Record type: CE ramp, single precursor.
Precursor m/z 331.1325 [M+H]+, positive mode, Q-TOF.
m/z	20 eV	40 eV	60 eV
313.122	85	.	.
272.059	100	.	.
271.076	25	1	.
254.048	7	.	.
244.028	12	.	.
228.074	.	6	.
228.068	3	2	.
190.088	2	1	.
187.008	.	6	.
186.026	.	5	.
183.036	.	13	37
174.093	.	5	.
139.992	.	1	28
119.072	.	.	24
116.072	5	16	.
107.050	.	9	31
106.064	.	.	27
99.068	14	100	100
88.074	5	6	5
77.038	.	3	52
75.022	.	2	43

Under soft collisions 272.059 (C11H14NO5S+) leads; under hard collisions 99.068 (C5H9NO+) leads.
- Annotated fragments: 313.122 C14H21N2O4S+, 272.059 C11H14NO5S+, 271.076 C11H15N2O4S+, 183.036 C8H9NO2S+, 139.992 C6H4O2S+, 116.072 C5H10NO2+, 107.050 C7H7O+, 106.064 C7H8N+
- Identify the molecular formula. C14H22N2O5S
- Structure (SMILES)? CC(C)NS(=O)(=O)c1ccc(OCC(=O)NCCCO)cc1
